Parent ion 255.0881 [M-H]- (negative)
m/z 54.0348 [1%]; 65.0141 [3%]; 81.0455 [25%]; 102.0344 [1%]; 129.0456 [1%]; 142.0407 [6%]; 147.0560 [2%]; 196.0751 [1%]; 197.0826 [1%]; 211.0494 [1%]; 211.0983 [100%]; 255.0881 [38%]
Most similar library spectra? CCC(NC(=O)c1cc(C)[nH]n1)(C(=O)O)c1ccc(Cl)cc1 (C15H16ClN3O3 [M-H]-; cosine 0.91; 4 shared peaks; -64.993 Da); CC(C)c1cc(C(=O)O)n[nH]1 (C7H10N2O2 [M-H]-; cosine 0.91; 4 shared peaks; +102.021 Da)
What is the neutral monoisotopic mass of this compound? 256.0960
What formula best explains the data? C13H12N4O2
Annotated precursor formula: C13H11N4O2-
Can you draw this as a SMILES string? Cn1ccc(-c2nc3ccccc3n2CC(=O)O)n1
MS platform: Orbitrap ID-X
CE: NCE 15/20/60 merged
